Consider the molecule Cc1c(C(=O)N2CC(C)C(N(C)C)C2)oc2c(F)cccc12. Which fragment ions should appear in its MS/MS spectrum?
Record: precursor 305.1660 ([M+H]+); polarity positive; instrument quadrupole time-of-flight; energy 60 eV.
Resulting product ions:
strong (>30%): 101.0392 121.0456 [C8H6F+] 177.0354 [C10H6FO2+]
medium (5-30%): 75.0232 129.0454 133.0453 [C9H6F+] 149.0407 [C9H6FO+]
weak (<5%): 82.0655 [C5H8N+]
